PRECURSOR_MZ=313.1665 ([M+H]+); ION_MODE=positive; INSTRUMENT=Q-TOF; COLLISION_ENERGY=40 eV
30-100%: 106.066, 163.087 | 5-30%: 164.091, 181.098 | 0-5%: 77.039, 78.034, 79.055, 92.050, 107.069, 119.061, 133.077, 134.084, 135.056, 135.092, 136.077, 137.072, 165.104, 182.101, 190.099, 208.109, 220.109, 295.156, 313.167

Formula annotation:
C17H20N4O2
In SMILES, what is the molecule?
O=C(NCCc1cccnc1)c1cc(N2CCOCC2)ccn1
